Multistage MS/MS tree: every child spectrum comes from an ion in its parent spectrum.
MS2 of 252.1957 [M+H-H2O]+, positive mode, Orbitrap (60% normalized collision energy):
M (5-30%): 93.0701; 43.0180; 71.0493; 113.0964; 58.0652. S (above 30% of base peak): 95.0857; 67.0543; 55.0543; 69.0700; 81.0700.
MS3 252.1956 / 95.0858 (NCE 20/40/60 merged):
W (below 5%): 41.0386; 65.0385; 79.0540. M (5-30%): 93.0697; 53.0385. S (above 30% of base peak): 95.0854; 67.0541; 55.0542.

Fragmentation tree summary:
C15H26NO2+, minus C8H15NO2 gives C7H11+
formula	C15H27NO3
smiles	CC(NC(=O)CC1(O)CCCCC1)C1CCOCC1
